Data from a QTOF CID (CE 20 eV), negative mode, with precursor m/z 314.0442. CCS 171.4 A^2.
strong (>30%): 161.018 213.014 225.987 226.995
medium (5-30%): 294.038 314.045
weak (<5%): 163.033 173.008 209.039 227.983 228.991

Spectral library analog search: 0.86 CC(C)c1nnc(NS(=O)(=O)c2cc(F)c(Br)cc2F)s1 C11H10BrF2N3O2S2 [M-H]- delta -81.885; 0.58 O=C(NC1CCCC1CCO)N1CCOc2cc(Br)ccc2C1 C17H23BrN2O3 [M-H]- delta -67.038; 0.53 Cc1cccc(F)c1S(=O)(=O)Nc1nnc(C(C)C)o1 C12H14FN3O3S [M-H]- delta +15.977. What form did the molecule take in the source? [M-H]-. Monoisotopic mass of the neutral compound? 315.0511. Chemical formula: C12H14FN3O2S2. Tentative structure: Cc1ccc(S(=O)(=O)Nc2nnc(C(C)C)s2)c(F)c1.
